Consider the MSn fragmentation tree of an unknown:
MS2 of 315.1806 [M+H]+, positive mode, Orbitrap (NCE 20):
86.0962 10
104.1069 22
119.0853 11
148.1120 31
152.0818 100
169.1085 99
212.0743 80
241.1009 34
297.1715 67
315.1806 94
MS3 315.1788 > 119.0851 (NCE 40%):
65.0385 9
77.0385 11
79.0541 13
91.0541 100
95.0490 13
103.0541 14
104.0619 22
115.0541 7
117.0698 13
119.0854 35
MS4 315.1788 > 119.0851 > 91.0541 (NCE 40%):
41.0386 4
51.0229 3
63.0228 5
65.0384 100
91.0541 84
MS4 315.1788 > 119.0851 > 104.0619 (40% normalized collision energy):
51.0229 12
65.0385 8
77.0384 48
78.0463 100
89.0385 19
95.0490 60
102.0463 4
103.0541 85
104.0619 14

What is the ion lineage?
C17H23N4O2+ -(C8H12N4O2)-> C9H11+ -(C2H4)-> C7H7+
C17H23N4O2+ -(C8H12N4O2)-> C9H11+ -(CH3)-> C8H8+
formula: C17H22N4O2
smiles: Cc1nc(C2COCC2NC(=O)Cc2ccc(C)c(C)c2)n[nH]1
name: rac-2-(3,4-dimethylphenyl)-N-[(3R,4R)-4-(5-methyl-1H-1,2,4-triazol-3-yl)oxolan-3-yl]acetamide
